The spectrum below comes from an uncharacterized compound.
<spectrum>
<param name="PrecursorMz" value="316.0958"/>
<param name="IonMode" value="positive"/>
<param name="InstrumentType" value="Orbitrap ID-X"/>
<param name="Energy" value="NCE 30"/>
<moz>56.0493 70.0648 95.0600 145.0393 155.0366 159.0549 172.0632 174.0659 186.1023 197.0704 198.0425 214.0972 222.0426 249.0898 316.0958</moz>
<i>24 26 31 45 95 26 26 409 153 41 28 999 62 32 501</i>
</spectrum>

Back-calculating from [M+H]+, 316.0958 - 1.0073 yields a neutral mass of 315.0885 Da.
28 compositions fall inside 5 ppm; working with C15H14ClN5O (-0.5 ppm; RDBE 11).
Assigned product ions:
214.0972 C12H12N3O+, loss of C3H3ClN2
197.0704 C12H9N2O+, loss of C3H6ClN3
186.1023 C11H12N3+, loss of C4H3ClN2O
174.0659 C9H8N3O+, loss of C6H7ClN2
155.0366 C7H8ClN2+, loss of C8H7N3O
145.0393 C8H5N2O+, loss of C7H10ClN3
95.0600 C5H7N2+, loss of C10H8ClN3O
The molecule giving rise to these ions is O=c1cc(N2CC(Cn3cc(Cl)cn3)C2)nc2ccccn12 (C15H14ClN5O).
